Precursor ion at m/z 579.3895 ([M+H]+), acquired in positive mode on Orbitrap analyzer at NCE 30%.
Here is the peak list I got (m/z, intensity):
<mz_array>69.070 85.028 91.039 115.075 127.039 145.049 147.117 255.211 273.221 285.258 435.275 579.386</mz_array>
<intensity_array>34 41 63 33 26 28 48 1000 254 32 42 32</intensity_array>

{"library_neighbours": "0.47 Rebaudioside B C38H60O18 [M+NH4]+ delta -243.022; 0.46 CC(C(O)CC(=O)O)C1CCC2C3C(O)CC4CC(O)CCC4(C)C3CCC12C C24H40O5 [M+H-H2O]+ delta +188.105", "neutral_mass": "578.3819", "candidate_formulas": "C33H54O8 (+0.6 ppm), C24H48F2N10O4 (-1.0 ppm), C27H55FN6O2S2 (+1.8 ppm), C37H49F3N2 (-4.4 ppm), C32H55N2O5P (-4.6 ppm); 77 CHNOPSFCl formulas within 5 ppm", "formula": "C33H54O8", "groups": "alcohol, glycoside, steroid-type tetracycle", "smiles": "CC1CCC2(OC1)OC1CC3C4CCC5CC(OC6OC(CO)C(O)C(O)C6O)CCC5(C)C4CCC3(C)C1C2C", "name": "TIMOSAPONIN A1", "reported_from": "Anemarrhena asphodeloides, Solanum melongena, Solanum lyratum"}
